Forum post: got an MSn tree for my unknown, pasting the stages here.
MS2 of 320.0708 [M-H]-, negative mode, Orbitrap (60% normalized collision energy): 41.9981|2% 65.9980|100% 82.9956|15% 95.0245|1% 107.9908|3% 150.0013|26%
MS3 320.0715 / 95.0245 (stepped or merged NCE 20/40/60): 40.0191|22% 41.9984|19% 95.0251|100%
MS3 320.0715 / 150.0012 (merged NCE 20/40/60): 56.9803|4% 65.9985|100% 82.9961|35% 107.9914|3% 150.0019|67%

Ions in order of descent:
C14H14N3O4S-, minus C10H11NO3S gives C4H3N2O-
C14H14N3O4S-, minus C7H10N2O3 gives C7H4NOS-
Question: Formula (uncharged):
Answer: C14H15N3O4S
Question: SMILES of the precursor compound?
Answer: NC(=O)C1(O)CCN(C(=O)c2cc(-c3cccs3)on2)CC1
